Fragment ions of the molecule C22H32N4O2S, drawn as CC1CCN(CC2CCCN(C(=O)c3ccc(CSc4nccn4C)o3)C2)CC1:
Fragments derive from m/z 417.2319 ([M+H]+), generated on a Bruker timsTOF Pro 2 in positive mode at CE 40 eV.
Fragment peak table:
81.034=9% C5H5O+
109.029=16% C6H5O2+
110.097=31% C7H12N+
112.112=100% C7H14N+
206.118=11% C12H16NO2+
221.165=15% C13H21N2O+
303.206=7% C18H27N2O2+
304.215=12% C18H28N2O2+
CCS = 196.7
